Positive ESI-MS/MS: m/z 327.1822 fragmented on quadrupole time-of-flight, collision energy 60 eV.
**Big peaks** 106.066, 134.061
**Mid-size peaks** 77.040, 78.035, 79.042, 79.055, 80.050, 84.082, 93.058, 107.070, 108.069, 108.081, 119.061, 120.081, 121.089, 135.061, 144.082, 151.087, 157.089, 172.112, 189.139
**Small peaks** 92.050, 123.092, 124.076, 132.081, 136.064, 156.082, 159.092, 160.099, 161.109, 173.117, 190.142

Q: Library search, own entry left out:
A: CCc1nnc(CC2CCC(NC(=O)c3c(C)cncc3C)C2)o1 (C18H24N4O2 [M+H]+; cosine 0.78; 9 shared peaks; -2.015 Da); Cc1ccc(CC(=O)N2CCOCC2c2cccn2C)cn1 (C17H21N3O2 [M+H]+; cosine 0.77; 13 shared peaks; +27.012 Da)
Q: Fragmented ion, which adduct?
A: [M+H]+
Q: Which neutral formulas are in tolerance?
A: C10H24ClFN8O (+1.1 ppm), C18H22N4O2 (+2.0 ppm), C17H26O6 (+6.1 ppm), C16H21F3N4 (+9.5 ppm); 33 CHNOPSFCl formulas within 10 ppm
Q: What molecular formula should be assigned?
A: C18H22N4O2
Q: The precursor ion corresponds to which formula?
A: C18H23N4O2+
Q: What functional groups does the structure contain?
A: amide; pyridine
Q: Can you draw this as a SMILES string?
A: CCc1cnccc1C(=O)NC1(c2noc(C3CC3)n2)CCCC1
Q: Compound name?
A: N-[1-(5-cyclopropyl-1,2,4-oxadiazol-3-yl)cyclopentyl]-3-ethylpyridine-4-carboxamide
